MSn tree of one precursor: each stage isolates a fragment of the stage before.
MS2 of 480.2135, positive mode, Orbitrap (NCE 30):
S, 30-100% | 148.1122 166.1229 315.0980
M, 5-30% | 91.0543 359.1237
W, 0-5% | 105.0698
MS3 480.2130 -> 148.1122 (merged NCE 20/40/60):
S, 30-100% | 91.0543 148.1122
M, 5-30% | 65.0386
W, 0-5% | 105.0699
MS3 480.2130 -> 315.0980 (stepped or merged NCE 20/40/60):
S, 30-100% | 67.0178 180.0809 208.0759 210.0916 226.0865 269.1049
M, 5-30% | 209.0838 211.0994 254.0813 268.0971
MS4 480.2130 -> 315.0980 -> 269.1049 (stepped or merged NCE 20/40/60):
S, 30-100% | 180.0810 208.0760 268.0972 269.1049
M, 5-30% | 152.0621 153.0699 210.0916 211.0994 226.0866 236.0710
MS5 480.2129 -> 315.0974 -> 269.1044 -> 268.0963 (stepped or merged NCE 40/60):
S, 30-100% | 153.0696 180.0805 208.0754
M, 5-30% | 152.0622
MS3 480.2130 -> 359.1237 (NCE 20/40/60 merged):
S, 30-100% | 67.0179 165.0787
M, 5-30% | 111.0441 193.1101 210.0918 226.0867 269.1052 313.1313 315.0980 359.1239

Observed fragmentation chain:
C26H30N3O6+ -(C16H16N2O6)-> C10H14N+
C26H30N3O6+ -(C10H15NO)-> C16H15N2O5+ -(NO2)-> C16H15NO3+ -(H)-> C16H14NO3+
C26H30N3O6+ -(C8H11N)-> C18H19N2O6+
{"adduct": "[M+H]+", "formula": "C26H29N3O6", "class": "Organoheterocyclic compounds > Pyridines and derivatives > Hydropyridines", "smiles": "COC(=O)C1=C(C)NC(C)=C(C(=O)OCCN(C)Cc2ccccc2)C1c1cccc([N+](=O)[O-])c1", "name": "Nicardipine"}
